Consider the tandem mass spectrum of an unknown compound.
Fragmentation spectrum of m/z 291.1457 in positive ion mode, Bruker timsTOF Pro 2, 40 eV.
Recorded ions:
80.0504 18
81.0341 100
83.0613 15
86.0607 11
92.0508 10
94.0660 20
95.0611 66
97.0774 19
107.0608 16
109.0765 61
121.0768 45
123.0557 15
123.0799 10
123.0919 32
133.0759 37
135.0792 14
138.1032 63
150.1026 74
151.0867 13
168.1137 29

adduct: [M+H]+
formula: C14H18N4O3
smiles: Cn1cc(C2OCCC2NC(=O)NCc2ccco2)cn1
name: 1-[(furan-2-yl)methyl]-3-[(2R,3S)-2-(1-methyl-1H-pyrazol-4-yl)oxolan-3-yl]urea
